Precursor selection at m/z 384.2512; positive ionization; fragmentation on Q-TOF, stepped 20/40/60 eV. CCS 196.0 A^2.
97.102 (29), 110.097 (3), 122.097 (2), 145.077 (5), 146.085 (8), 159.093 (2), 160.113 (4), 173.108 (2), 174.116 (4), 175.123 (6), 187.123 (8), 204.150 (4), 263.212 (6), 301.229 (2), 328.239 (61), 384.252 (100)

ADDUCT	[M+H]+
CANDIDATE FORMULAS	C20H29N7O (+1.5 ppm), C25H31F2N (+3.8 ppm), C16H37N3O5S (-3.8 ppm), C22H35F2NS (-5.0 ppm); 35 CHNOPSFCl formulas within 10 ppm
FORMULA	C20H29N7O
PRECURSOR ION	C20H30N7O+
FRAGMENTS	187.123 C12H15N2+; 146.085 C9H10N2+; 97.102 C7H13+
SMILES	N1(c2ccc3nnnn3n2)CC2CCCC2(CNC(=O)C2(C)CCCCC2)C1
